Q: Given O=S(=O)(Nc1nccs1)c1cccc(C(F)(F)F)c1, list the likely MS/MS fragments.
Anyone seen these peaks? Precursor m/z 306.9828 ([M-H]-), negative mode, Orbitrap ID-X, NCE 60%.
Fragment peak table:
mz,intensity
97.9938,3
145.0261,100
161.0211,4
189.0159,5
208.9879,15
